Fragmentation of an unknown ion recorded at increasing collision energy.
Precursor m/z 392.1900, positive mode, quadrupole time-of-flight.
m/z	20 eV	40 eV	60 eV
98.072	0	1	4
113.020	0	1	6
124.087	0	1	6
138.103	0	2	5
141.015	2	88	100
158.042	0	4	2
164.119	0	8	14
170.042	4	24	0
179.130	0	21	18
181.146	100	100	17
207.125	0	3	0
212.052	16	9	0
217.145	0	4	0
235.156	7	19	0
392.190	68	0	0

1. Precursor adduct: [M+H]+
2. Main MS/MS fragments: 235.156 C12H19N4O+, 212.052 C10H8F2NO2+, 170.042 C8H6F2NO+, 164.119 C9H14N3+, 141.015 C7H3F2O+
3. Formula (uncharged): C19H23F2N5O2
4. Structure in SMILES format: CCc1nc(C2CCN(C(=O)CCNC(=O)c3ccc(F)cc3F)CC2)n[nH]1
